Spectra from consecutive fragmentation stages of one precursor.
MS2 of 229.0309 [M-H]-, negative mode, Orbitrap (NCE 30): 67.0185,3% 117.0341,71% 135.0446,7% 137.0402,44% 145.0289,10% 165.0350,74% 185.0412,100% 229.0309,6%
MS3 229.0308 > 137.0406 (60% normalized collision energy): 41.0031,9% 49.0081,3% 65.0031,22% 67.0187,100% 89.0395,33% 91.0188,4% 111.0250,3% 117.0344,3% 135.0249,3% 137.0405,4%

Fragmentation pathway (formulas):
C10H7F2O4- -(C2HFO3)-> C8H6FO-
1. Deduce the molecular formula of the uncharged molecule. C10H8F2O4
2. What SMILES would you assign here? O=C(O)C1Cc2ccc(OC(F)F)cc2O1
